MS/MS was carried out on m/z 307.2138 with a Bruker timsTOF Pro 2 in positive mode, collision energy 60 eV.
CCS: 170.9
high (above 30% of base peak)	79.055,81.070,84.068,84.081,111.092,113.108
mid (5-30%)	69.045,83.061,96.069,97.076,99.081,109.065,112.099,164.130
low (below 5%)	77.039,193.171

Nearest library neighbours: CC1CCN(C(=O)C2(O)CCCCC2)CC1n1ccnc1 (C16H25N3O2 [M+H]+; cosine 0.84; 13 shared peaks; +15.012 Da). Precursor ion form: [M+H]+. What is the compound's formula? C16H26N4O2. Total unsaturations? 6. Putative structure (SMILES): CCN1CCN(C(=O)C2(O)CCCCC2)CC1c1ncc[nH]1.
